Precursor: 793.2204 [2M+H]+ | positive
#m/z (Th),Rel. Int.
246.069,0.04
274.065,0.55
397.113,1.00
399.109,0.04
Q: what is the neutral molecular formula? C20H17FN4O2S. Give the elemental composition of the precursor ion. C40H35F2N8O4S2+. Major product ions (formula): 397.113 C20H18FN4O2S+. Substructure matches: amide, lactam, benzene ring, aryl fluoride. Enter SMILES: O=C(Nc1nnc(Cc2ccccc2)s1)C1CC(=O)N(c2ccccc2F)C1. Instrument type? Bruker timsTOF Pro 2. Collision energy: 40 eV. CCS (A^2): 279.4.
